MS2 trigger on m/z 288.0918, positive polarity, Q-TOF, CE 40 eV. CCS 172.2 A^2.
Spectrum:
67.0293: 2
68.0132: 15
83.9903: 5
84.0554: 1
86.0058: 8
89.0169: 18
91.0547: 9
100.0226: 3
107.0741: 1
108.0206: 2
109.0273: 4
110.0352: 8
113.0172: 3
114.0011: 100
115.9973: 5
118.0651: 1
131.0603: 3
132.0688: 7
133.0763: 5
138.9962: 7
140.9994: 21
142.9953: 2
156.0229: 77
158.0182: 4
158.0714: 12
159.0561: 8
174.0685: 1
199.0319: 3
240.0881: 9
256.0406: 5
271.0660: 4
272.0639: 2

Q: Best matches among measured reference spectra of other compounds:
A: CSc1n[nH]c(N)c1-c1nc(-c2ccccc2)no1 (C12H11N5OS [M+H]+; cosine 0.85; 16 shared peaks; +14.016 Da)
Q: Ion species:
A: [M+H]+
Q: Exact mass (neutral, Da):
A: 287.0841
Q: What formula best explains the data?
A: C13H13N5OS
Q: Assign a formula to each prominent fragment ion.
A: 271.0660 C13H11N4OS+; 256.0406 C12H8N4OS+; 240.0881 C12H10N5O+; 159.0561 C9H7N2O+; 133.0763 C8H9N2+; 132.0688 C8H8N2+; 113.0172 C4H5N2S+; 91.0547 C7H7+
Q: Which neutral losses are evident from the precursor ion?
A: H3N (ammonia) to 271.0660; CH4S (methanethiol) to 240.0881
Q: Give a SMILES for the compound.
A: CSc1n[nH]c(N)c1-c1nc(-c2ccc(C)cc2)no1
Q: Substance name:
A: 4-[3-(4-methylphenyl)-1,2,4-oxadiazol-5-yl]-3-(methylsulfanyl)-1H-pyrazol-5-amine
